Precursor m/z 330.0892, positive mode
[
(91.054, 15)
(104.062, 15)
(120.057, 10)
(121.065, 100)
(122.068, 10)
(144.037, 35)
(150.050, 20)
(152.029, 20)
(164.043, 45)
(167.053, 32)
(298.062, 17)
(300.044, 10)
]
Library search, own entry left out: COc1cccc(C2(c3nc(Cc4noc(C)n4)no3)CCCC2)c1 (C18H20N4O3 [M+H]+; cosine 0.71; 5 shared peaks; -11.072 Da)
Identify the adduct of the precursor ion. [M+H]+
What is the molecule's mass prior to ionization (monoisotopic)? 329.0810
Neutral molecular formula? C14H14F3N3OS
Note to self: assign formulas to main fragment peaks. 298.062 C13H11F3N3S+; 167.053 C9H11OS+; 164.043 C5H5F3N3+; 144.037 C5H4F2N3+; 91.054 C7H7+
What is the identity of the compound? N-[1-(4-methanesulfinylphenyl)ethyl]-4-(trifluoromethyl)pyrimidin-2-amine
Translate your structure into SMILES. CC(Nc1nccc(C(F)(F)F)n1)c1ccc(S(C)=O)cc1
Instrument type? Bruker timsTOF Pro 2
Which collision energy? 40 eV
CCS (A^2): 171.3
